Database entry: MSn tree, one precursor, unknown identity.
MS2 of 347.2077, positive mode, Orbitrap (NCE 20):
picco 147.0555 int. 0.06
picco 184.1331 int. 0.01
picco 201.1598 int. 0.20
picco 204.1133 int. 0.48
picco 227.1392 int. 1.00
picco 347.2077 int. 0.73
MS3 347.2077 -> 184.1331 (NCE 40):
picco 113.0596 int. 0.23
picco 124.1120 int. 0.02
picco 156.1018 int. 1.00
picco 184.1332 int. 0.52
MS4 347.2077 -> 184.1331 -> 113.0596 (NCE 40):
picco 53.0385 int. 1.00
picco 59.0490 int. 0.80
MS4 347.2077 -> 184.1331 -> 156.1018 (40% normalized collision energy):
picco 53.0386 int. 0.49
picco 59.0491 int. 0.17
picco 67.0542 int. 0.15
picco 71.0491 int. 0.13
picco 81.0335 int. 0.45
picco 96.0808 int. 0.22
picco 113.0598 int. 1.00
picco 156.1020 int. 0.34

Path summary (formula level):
C18H27N4O3+ -(C8H9N3O)-> C10H18NO2+ -(C4H9N)-> C6H9O2+
C18H27N4O3+ -(C8H9N3O)-> C10H18NO2+ -(C2H4)-> C8H14NO2+
adduct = [M+H]+
formula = C18H26N4O3
smiles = COC(=O)C1CCN(CCCNC(=O)c2cc3c(ccn3C)[nH]2)CC1
